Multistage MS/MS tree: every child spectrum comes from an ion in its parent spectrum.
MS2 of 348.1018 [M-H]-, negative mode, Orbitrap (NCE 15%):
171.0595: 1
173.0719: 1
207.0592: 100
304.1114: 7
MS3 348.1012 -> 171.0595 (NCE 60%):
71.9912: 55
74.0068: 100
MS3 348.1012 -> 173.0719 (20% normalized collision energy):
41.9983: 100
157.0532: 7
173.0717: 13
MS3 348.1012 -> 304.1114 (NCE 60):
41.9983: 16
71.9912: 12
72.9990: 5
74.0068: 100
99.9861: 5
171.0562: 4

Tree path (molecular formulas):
C16H18N3O4S- -(C9H7NO3)-> C7H11N2OS-
C16H18N3O4S- -(C6H9NO3S)-> C10H9N2O-
C16H18N3O4S- -(CO2)-> C15H18N3O2S-
MolecularFormula:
C16H19N3O4S
Structural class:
Lactams / Beta lactams
NP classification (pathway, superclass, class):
Amino acids and Peptides / β-lactams / Penicillins
Connectivity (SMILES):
CC1(C)SC2C(NC(=O)C(N)c3ccccc3)C(=O)N2C1C(=O)O
Give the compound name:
Ampicillin
